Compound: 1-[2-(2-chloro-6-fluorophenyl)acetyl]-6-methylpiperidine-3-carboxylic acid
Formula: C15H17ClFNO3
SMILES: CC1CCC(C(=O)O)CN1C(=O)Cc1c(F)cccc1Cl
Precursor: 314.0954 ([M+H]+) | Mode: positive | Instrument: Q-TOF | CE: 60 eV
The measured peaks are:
81.0705; 2 | 98.0970; 9 | 107.0299; 13 | 108.0374; 7 | 116.9909; 4 | 143.0067; 100
